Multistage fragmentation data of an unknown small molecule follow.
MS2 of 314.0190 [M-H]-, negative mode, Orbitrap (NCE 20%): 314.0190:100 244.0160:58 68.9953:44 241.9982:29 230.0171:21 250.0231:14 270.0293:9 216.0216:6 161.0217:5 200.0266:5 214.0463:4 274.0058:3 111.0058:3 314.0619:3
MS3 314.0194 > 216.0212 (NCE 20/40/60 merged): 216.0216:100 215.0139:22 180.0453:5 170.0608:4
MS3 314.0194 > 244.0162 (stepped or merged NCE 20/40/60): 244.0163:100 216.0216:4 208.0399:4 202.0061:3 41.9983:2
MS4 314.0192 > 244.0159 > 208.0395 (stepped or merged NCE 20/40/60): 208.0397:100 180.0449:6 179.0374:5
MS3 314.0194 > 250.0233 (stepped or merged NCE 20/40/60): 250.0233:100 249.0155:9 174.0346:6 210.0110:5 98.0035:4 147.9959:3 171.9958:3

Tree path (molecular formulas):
C14H8ClF3NO2- -(C2HF3O)-> C12H7ClNO-
C14H8ClF3NO2- -(CHF3)-> C13H7ClNO2- -(ClH)-> C13H6NO2-
C14H8ClF3NO2- -(CHFO2)-> C13H7ClF2N-
What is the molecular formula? C14H9ClF3NO2
Substance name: efavirenz
SMILES: C1CC1C#CC1(C(F)(F)F)OC(=O)Nc2ccc(Cl)cc21
Has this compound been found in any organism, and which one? Stachybotrys chartarum
